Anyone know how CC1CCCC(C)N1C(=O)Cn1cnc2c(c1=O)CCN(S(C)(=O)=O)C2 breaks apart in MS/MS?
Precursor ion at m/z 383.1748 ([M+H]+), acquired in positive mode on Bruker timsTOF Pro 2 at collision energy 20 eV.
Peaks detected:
high [over 30%]: 114.1283	270.0549	383.1759
mid [5 to 30%]: 272.0520
low [up to 5%]: 190.0617
Ion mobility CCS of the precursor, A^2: 195.4
